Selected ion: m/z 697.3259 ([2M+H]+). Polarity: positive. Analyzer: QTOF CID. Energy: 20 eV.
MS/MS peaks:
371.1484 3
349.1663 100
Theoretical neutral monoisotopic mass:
348.1586
Molecular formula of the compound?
C20H20N4O2
